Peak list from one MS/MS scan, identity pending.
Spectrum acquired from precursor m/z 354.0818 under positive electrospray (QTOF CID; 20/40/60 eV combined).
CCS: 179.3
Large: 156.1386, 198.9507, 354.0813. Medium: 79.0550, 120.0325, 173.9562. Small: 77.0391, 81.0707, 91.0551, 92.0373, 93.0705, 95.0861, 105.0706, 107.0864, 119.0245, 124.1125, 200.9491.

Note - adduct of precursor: [M+H]+. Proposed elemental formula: C15H20BrN3O2. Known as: N-(3-bromopyridin-4-yl)-3-cyclobutyl-3-(methoxymethyl)azetidine-1-carboxamide. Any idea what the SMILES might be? COCC1(C2CCC2)CN(C(=O)Nc2ccncc2Br)C1.
